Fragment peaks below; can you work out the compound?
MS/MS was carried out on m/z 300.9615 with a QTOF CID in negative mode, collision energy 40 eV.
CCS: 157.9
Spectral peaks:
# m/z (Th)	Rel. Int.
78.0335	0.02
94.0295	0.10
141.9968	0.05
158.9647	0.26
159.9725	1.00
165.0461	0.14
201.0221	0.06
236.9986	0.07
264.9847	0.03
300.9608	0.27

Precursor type [M-H]-; M(neutral) = 300.9615 + 1.0073 = 301.9688 Da.
10 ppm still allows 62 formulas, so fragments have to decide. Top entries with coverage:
C6H5ClF2N4O4S -0.1 ppm, 91%
C11H8Cl2N2O2S +1.4 ppm, 99%
C10H8ClN2O3PS +2.0 ppm, 91%
C8H9Cl2FN2O3S -2.4 ppm, 99%
C9H4ClFN4O3S +3.7 ppm, 91%
Candidate C11H8Cl2N2O2S preferred (+1.4 ppm, RDBE 8); candidates such as C8H9Cl2FN2O3S achieve the same coverage only with more heteroatom kinds.
Which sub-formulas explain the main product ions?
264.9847 C11H6ClN2O2S-, loss of hydrogen chloride (ClH)
159.9725 C6H4Cl2N-, loss of C5H3NO2S
158.9647 C6H3Cl2N-, loss of C5H4NO2S
141.9968 C5H4NO2S-, loss of C6H3Cl2N
Substructures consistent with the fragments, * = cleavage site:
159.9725 *Nc1cccc(Cl)c1Cl
158.9647 *Nc1cccc(Cl)c1Cl
141.9968 *S(=O)(=O)c1cccnc1
What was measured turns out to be O=S(=O)(Nc1cccc(Cl)c1Cl)c1cccnc1, i.e. C11H8Cl2N2O2S.
